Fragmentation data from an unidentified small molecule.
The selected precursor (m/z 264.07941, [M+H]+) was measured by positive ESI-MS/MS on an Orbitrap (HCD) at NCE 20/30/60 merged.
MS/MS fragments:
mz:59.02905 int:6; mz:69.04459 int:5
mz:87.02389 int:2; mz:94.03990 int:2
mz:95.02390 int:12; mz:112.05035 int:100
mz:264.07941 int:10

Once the [M+H]+ adduct is accounted for, M = 264.07941 - 1.0073 = 263.0721 Da.
15 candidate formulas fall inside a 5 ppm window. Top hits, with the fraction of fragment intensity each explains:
C7H14ClN7S +0.5 ppm, 15%
C9H11F2N3O4 +1.4 ppm, 100%
C12H13N3O2S -2.7 ppm, 94%
Result: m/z 59.02905 explained (C3H4F+, C9H11F2N3O4); not explained (C12H13N3O2S).
Fragment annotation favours C9H11F2N3O4, with a +1.4 ppm error and RDBE of 5.
Can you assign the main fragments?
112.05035 C4H6N3O+, loss of C5H6F2O3
95.02390 C4H3N2O+, loss of C5H9F2NO3
69.04459 C3H5N2+, loss of C6H7F2NO4
59.02905 C3H4F+, loss of C6H8FN3O4
Observed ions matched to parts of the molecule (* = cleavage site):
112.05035 *n1ccc(N)nc1=O
95.02390 *c1ccn(*)c(=O)n1
We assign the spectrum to gemcitabine, formula C9H11F2N3O4, SMILES Nc1ccn(C2OC(CO)C(O)C2(F)F)c(=O)n1.
